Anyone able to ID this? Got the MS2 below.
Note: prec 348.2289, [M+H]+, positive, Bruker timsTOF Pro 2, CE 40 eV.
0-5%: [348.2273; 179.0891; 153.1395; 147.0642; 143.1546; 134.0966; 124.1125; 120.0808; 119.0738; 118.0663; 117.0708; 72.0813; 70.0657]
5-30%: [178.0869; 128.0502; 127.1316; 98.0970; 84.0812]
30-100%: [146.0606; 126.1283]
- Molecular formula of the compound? C19H29N3O3
- Top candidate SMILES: CCCN1CCC(NC(=O)C(Cc2ccccc2)NC(=O)OC)CC1
